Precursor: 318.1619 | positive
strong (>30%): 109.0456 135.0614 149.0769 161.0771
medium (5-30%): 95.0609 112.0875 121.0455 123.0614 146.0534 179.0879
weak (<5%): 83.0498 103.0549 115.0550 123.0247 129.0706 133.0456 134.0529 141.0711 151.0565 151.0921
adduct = [M+H]+
neutral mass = 317.1540
formula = C17H20FN3O2
precursor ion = C17H21FN3O2+
fragments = 161.0771 C11H10F+, 149.0769 C10H10F+, 135.0614 C9H8F+, 123.0614 C8H8F+, 109.0456 C7H6F+
rdbe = 9
smiles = O=C(NCCc1cn[nH]c1)C1(c2cccc(F)c2)CCOCC1
instrument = Bruker timsTOF Pro 2
collision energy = 40 eV
ccs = 167.1
